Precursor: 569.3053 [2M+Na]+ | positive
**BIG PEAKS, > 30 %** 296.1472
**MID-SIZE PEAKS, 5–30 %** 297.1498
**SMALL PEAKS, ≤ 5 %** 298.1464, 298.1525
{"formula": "C13H23NO5", "fragments": "296.1472 C13H23NNaO5+", "instrument": "Bruker timsTOF Pro 2", "collision_energy": "20 eV", "ccs": "223.5"}
